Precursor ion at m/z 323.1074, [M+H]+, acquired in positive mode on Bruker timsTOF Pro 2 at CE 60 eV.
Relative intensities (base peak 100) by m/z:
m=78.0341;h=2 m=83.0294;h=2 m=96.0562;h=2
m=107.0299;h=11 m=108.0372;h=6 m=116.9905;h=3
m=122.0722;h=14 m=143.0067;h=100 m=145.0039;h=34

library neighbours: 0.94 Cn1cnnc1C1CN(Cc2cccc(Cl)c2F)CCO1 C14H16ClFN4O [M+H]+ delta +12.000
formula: C15H16ClFN4O
fragments: 143.0067 C7H5ClF+; 108.0372 C7H5F+; 107.0299 C7H4F+
groups: amide, benzene ring, aryl fluoride, aryl chloride
smiles: CN(Cc1cc(Cl)ccc1F)C(=O)C1CCc2nncn2C1
name: N-[(5-chloro-2-fluorophenyl)methyl]-N-methyl-5H,6H,7H,8H-[1,2,4]triazolo[4,3-a]pyridine-6-carboxamide
